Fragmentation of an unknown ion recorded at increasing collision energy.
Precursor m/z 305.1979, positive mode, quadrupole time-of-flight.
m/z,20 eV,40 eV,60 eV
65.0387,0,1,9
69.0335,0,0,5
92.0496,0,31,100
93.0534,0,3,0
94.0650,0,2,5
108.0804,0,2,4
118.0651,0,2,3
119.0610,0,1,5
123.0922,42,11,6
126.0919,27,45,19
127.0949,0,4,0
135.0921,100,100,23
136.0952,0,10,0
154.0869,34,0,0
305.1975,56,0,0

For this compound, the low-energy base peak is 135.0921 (C8H11N2+) and the high-energy base peak is 92.0496 (C6H6N+).
1. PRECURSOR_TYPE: [M+H]+
2. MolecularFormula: C16H24N4O2
3. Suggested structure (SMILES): CCC(C(=O)NCc1cccnc1N(C)C)N1CCCC1=O
4. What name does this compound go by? N-{[2-(dimethylamino)pyridin-3-yl]methyl}-2-(2-oxopyrrolidin-1-yl)butanamide
